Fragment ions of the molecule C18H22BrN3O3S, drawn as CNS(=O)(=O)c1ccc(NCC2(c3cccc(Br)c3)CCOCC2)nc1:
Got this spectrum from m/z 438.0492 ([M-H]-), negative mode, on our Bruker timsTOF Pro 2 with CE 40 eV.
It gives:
# m/z	relative abundance	assignment
78.918	1.000	Br-
198.033	0.594	C7H8N3O2S-
134.073	0.227
91.981	0.033	CH2NO2S-
199.045	0.031
